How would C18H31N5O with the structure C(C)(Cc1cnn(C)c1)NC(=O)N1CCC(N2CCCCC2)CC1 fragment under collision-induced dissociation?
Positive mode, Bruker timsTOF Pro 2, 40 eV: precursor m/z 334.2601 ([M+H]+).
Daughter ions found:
+++ (30-100%): m/z 84.0816, 123.0922, 124.1126, 166.0979, 167.1183
++ (5-30%): m/z 86.0972, 95.0611, 110.0608, 112.0764, 169.1702, 195.1496
+ (0-5%): m/z 82.0659, 98.0975, 150.1279
